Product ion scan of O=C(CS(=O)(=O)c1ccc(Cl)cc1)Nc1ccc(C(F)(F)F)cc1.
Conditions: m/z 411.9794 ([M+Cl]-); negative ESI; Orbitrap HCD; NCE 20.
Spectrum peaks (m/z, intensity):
m/z: 188.978 214.957 376.002
RelativeIntensity: 1.00 0.11 0.76
